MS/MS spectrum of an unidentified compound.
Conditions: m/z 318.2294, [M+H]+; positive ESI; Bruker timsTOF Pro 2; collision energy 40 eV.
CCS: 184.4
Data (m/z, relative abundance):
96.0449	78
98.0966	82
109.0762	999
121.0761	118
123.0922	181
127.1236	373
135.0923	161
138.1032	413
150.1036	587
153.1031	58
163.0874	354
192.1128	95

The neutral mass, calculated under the [M+H]+ assumption, is 318.2294 - 1.0073 = 317.2221 Da.
For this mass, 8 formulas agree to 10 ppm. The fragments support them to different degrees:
C17H27N5O +1.8 ppm, 100%
C14H28FN5O2 -1.8 ppm, 62%
C15H32N3O2P -3.4 ppm, 62%
C16H31NO5 +6.0 ppm, 14%
C14H31N5OS -8.9 ppm, 62%
Formula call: C17H27N5O | +1.8 ppm | RDBE 7
Major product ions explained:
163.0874 C9H11N2O+, loss of C8H17N3
150.1036 C8H12N3+, loss of C9H16N2O
138.1032 C7H12N3+, loss of C10H16N2O
135.0923 C8H11N2+, loss of C9H17N3O
127.1236 C7H15N2+, loss of C10H13N3O
123.0922 C7H11N2+, loss of C10H17N3O
109.0762 C6H9N2+, loss of C11H19N3O
Likely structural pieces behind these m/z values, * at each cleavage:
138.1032 *NCC(*)c1cnn(C)c1C
127.1236 *N1CCN(C2CC2)CC1
123.0922 *N1CCN(C2CC2)CC1
109.0762 *C(*)c1cnn(C)c1C
The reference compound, Cc1c(C2CNCC2C(=O)N2CCN(C3CC3)CC2)cnn1C, has the formula C17H27N5O.
